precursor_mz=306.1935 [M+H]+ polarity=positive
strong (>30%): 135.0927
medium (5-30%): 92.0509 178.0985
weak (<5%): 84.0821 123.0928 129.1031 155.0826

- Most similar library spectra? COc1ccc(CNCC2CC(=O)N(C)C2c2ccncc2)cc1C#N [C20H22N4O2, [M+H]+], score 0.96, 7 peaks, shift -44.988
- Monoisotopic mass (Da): 305.1852
- Write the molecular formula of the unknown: C15H23N5O2
- Annotate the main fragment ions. 178.0985 C9H12N3O+, 135.0927 C8H11N2+, 92.0509 C6H6N+
- Please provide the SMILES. CN(C)c1ncccc1CNC(=O)NC1CCCCNC1=O
- Compound: 3-{[2-(dimethylamino)pyridin-3-yl]methyl}-1-(2-oxoazepan-3-yl)urea
- Instrument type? Bruker timsTOF Pro 2
- Which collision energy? 40 eV
- Collision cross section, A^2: 172.6
